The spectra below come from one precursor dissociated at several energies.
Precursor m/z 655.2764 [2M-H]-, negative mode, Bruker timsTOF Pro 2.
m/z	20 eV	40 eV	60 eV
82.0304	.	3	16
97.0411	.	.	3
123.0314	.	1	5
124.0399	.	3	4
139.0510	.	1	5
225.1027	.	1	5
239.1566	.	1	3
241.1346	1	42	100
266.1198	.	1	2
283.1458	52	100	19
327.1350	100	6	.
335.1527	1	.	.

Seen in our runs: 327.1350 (C18H19N2O4-) tops the low-energy scan, 241.1346 (C15H17N2O-) tops the high-energy scan.
- Peak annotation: 327.1350 C18H19N2O4-; 283.1458 C17H19N2O2-; 241.1346 C15H17N2O-; 82.0304 C4H4NO-
- What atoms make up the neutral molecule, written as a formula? C18H20N2O4
- Canonical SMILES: Cc1cc(CC(=O)N2CCC(C(=O)O)(c3ccccc3)CC2)no1
